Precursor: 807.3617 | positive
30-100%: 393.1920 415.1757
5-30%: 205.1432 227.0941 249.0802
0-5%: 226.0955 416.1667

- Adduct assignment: [2M+Na]+
- State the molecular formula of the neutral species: C22H24N4O3
- Functional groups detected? amide; benzene ring; pyridine
- Best-matching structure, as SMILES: CC(=O)NC(c1nc(-c2ccc(OCc3cccnc3)cc2)no1)C1CCCC1
- Which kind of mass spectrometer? Bruker timsTOF Pro 2
- Energy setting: stepped 20/40/60 eV
- CCS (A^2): 272.9
